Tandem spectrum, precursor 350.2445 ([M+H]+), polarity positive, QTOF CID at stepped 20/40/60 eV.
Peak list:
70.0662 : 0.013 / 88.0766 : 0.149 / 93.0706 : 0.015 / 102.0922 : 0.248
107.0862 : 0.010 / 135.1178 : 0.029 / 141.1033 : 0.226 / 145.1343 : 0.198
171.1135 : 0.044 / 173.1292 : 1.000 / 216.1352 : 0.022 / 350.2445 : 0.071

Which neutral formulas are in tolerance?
C19H31N3O3 (+2.0 ppm), C17H36NO4P (-2.8 ppm), C18H36ClNO3 (-3.3 ppm), C19H31F4N (-5.8 ppm), C19H34ClF2N (+7.0 ppm); 17 CHNOPSFCl formulas within 10 ppm
What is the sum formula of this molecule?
C19H31N3O3
Which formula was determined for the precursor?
C19H32N3O3+
Which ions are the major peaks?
173.1292 C8H17N2O2+; 145.1343 C7H17N2O+; 141.1033 C7H13N2O+; 102.0922 C5H12NO+; 88.0766 C4H10NO+
Predicted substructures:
lactam, methoxy, urea
Give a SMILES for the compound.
C(CN1CCCN(C(=O)NC2CC3CC2C2CCCC32)CC1=O)OC
